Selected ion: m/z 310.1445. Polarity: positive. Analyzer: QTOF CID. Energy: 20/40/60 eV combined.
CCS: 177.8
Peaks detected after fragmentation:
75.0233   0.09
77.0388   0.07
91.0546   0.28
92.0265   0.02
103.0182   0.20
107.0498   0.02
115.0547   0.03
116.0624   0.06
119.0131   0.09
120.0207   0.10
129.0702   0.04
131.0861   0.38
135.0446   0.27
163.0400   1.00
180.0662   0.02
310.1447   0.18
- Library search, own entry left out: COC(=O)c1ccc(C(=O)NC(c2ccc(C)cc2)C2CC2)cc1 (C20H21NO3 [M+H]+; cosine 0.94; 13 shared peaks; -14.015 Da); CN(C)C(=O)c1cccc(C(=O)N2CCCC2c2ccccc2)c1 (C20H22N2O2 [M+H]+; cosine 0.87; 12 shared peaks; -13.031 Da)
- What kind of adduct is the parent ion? [M+H]+
- Which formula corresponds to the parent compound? C19H19NO3
- Diagnostic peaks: 91.0546 = benzyl/tropylium; 77.0388 = phenyl
- Assigned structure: c1cc(C(=O)OC)ccc1C(=O)NC(c1ccccc1)C1CC1
